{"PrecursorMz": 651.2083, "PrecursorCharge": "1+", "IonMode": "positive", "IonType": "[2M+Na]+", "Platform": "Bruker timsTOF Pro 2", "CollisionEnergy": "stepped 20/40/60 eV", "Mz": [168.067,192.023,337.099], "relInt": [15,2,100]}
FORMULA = C17H18N2O2S
